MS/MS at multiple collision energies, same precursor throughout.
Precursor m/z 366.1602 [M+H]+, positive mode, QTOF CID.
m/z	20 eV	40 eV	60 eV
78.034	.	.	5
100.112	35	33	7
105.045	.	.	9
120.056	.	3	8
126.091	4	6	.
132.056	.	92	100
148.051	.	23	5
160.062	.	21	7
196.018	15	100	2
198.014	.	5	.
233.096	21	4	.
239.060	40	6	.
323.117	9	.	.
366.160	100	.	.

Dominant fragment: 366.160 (C16H24N5O3S+) at low energy, 132.056 (C7H6N3+) at high energy.
1. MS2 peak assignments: 239.060 C9H11N4O2S+, 233.096 C9H17N2O3S+, 132.056 C7H6N3+, 100.112 C6H14N+
2. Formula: C16H23N5O3S
3. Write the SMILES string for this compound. CC(NS(=O)(=O)c1cnc2c(cnn2C)c1)C(=O)N1CCCCC1C
